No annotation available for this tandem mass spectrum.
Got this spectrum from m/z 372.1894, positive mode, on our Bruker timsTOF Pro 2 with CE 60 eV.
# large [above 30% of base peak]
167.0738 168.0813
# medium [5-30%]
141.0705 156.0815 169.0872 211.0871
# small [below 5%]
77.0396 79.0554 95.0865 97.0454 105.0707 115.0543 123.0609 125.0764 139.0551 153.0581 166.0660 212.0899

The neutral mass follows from [M+H]+ as 372.1894 - 1.0073 = 371.1821 Da.
Exam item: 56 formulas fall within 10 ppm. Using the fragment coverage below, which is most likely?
C16H21N9O2 +0.8 ppm, 99%
C21H23F2N3O +3.2 ppm, 100%
C11H21F4N9O +4.3 ppm, 97%
C20H25N3O4 -6.4 ppm, 98%
The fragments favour C21H23F2N3O (+3.2 ppm; RDBE 11).
Product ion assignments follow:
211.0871 C13H11N2O+, loss of C8H13F2N
168.0813 C12H10N+, loss of C9H14F2N2O
167.0738 C9H10FNO+, loss of C12H14FN2
166.0660 C9H9FNO+, loss of C12H15FN2
156.0815 C8H11FNO+, loss of C13H13FN2
Answer: 3-{1,1-difluorospiro[2.5]octan-6-yl}-1-{[3-(pyridin-2-yl)phenyl]methyl}urea; C21H23F2N3O; O=C(NCc1cccc(-c2ccccn2)c1)NC1CCC2(CC1)CC2(F)F
This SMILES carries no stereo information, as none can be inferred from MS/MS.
